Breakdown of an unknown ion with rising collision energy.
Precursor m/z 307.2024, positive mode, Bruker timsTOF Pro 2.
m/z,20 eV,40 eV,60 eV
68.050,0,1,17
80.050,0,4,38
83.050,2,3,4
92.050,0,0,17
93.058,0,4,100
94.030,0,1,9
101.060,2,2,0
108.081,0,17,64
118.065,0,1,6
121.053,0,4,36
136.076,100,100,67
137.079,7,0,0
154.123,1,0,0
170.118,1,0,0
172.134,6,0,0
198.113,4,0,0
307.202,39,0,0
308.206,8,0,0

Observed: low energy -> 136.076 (C8H10NO+) base peak; high energy -> 93.058 (C6H7N+) base peak.
Question: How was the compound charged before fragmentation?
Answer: [M+H]+
Question: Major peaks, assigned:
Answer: 136.076 C8H10NO+; 121.053 C7H7NO+; 108.081 C7H10N+; 93.058 C6H7N+; 92.050 C6H6N+; 80.050 C5H6N+; 68.050 C4H6N+
Question: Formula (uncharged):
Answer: C17H26N2O3
Question: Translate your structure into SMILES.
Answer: CCC1CN(C(=O)c2cc[nH]c2C(C)C)CC2(CCOC2)O1
